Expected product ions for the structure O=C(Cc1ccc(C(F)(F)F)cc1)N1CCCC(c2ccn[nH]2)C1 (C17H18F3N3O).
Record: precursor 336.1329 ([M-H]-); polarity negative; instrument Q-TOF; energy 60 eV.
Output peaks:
MAJOR, 30-100%: 81.0469, 137.0210 [C8H3F2-], 145.0096 [C9H2FO-], 150.1040 [C8H12N3-], 165.0166 [C9H3F2O-], 185.0218 [C9H4F3O-]
MODERATE, 5-30%: 97.0084 [C8H-], 106.0536 [C6H6N2-], 148.0888
MINOR, 0-5%: 93.0458 [C5H5N2-], 107.0617 [C6H7N2-], 117.0136 [C8H2F-], 157.0279 [C8H4F3-]
Collision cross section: 177.4
